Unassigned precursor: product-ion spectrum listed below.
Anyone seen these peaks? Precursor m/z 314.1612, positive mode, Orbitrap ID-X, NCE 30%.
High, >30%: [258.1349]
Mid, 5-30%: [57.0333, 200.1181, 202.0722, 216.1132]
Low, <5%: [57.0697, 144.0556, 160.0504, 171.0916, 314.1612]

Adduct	[M+H]+
Formula	C16H19N5O2
Smiles	CCC(=O)Nc1nonc1-c1nc2ccccc2n1CC(C)C
